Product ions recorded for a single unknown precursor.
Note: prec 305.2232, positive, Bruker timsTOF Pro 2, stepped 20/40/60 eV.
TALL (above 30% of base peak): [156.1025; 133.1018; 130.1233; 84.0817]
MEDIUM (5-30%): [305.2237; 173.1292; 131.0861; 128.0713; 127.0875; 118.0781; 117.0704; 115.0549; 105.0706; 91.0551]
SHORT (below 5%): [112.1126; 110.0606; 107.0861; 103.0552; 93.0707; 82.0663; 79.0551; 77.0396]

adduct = [M+H]+
precursor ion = C18H29N2O2+
fragments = 156.1025 C8H14NO2+, 133.1018 C10H13+, 130.1233 C7H16NO+, 105.0706 C8H9+, 84.0817 C5H10N+
formula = C18H28N2O2
smiles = CCOC1CCN(C(=O)NC(C)c2cc(C)cc(C)c2)CC1
